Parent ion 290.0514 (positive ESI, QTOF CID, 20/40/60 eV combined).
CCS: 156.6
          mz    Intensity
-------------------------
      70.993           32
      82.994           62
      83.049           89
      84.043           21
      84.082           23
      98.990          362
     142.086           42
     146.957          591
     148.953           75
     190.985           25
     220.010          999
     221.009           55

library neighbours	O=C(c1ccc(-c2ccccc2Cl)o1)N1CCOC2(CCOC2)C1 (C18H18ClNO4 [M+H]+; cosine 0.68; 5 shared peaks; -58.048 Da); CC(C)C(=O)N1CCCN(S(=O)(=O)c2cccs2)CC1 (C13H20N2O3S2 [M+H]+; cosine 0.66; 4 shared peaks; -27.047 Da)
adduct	[M+H]+
candidate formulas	C11H15NO4S2 (-0.4 ppm), C13H14Cl2FNO (+1.6 ppm), C8H8FN5O6 (-6.0 ppm), C13H17Cl2NS (-6.1 ppm); 45 CHNOPSFCl formulas within 10 ppm
formula	C11H15NO4S2
groups	sulfonamide; morpholine; thiophene
smiles	O=S(=O)(c1cccs1)N1CCOC2(CCOC2)C1
name	9-(thiophene-2-sulfonyl)-2,6-dioxa-9-azaspiro[4.5]decane
